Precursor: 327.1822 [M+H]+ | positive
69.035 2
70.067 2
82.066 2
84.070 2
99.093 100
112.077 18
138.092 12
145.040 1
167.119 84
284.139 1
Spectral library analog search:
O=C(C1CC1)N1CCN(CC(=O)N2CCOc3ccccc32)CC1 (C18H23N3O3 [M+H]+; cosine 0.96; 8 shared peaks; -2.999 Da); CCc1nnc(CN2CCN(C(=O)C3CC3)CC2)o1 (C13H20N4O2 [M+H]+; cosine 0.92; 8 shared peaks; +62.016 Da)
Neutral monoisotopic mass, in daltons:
326.1743
Candidate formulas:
C18H22N4O2 (+2.0 ppm), C13H22F4N4O (+6.0 ppm), C16H21F3N4 (+9.5 ppm); 33 CHNOPSFCl formulas within 10 ppm
What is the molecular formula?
C18H22N4O2
Formula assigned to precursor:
C18H23N4O2+
Determine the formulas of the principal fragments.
167.119 C9H15N2O+; 138.092 C8H12NO+; 112.077 C6H10NO+; 99.093 C5H11N2+
Proposed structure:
N#Cc1ccc(NC(=O)CCN2CCN(C(=O)C3CC3)CC2)cc1
MS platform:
Bruker timsTOF Pro 2
Collision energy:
40 eV
CCS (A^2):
193.1
